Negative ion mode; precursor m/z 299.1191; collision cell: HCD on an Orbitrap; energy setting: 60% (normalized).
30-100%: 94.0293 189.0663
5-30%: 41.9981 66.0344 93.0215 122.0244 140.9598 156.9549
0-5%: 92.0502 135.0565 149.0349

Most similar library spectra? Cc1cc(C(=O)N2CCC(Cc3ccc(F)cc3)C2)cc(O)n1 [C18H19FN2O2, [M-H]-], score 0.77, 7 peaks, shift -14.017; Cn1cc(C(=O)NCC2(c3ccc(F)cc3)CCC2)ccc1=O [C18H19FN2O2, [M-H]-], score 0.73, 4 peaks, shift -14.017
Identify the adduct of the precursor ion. [M-H]-
Formula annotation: C17H17FN2O2
Formula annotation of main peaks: 189.0663 C10H9N2O2-, 94.0293 C5H4NO-, 93.0215 C5H3NO-, 66.0344 C4H4N-, 41.9981 CNO-
Compound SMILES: c1(F)ccc(CC2CCN(C(=O)c3cc[nH]c(=O)c3)C2)cc1
